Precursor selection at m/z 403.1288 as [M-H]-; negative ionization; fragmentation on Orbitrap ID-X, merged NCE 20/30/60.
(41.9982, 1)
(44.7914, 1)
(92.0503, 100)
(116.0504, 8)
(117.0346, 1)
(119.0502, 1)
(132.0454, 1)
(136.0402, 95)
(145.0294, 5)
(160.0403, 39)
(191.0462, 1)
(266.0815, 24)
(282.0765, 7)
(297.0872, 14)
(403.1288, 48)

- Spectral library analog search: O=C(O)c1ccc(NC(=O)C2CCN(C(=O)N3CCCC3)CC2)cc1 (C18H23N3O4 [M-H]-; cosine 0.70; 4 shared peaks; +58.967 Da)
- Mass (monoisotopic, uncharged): 404.1372
- Which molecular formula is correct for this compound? C23H20N2O5
- Exercise: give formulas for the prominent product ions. 297.0872 C16H13N2O4-, 266.0815 C16H12NO3-, 160.0403 C9H6NO2-, 136.0402 C7H6NO2-, 92.0503 C6H6N-
- Determine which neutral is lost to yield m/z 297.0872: C7H6O
- Likely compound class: Amino acids, peptides, and analogues
- Canonical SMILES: c1(C(=O)O)ccc(NC(=O)C(Cc2ccc(O)cc2)NC(=O)c2ccccc2)cc1
- Assigned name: bentiromide
